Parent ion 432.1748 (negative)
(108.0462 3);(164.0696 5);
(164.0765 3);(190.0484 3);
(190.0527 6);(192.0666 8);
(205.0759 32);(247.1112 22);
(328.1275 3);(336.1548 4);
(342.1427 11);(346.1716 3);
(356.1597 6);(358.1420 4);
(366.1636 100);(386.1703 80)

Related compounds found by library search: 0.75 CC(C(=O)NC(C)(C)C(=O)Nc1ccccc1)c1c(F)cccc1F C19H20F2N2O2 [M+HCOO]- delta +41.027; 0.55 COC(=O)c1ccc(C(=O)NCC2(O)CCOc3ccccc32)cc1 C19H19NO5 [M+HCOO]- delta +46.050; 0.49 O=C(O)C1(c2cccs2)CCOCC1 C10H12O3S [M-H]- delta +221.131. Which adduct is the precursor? [M+HCOO]-. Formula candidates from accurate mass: C18H24F3N3O3 (-1.0 ppm), C20H28ClF2NO2 (-2.8 ppm), C21H26FN3OS (-3.8 ppm), C20H31Cl2NO2 (+8.8 ppm); 81 CHNOPSFCl formulas within 10 ppm. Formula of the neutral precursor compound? C18H24F3N3O3. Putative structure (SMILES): O=C(CN1CCCN(CC(F)(F)F)CC1)Nc1ccc2c(c1)OCCCO2. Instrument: Bruker timsTOF Pro 2. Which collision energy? 40 eV. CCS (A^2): 203.9.
